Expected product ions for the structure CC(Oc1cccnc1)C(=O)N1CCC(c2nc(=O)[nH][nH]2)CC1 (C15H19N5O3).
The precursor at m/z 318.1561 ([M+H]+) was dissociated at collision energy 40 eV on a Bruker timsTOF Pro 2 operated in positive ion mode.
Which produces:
{223.120, 110} "C10H15N4O2+"|{195.125, 615} "C9H15N4O+"|{169.109, 447} "C7H13N4O+"|{167.094, 591} "C7H11N4O+"|{152.083, 57} "C7H10N3O+"|{150.067, 54} "C7H8N3O+"|{150.056, 28} "C8H8NO2+"|{138.067, 104} "C6H8N3O+"|{112.051, 26} "C4H6N3O+"|{110.097, 25} "C7H12N+"|{96.045, 999} "C5H6NO+"|{82.066, 132} "C5H8N+"
Ion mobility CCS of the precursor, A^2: 165.9
